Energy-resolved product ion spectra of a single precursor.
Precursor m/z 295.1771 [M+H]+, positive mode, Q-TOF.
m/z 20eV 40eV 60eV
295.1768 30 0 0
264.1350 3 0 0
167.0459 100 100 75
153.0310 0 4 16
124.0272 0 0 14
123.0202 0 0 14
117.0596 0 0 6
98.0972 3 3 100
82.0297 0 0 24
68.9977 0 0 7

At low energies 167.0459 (C7H7N2O3+) dominates the spectrum; 98.0972 (C6H12N+) does so at high energies.
{"formula": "C14H22N4O3", "smiles": "c1nc(OC)c(C(=O)N2CCC(CNC)CC2)c(OC)n1"}
